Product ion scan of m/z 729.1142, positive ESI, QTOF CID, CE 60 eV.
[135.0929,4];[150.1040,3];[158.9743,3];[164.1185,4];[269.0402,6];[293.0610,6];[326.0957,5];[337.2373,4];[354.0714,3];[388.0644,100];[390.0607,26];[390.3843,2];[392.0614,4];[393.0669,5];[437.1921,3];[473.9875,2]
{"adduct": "[2M+Na]+", "formula": "C16H20BrNO3", "groups": "carboxylic acid, amide, benzene ring, aryl bromide", "smiles": "CC(C)N(CC1CCC1)C(=O)c1cc(Br)cc(C(=O)O)c1"}
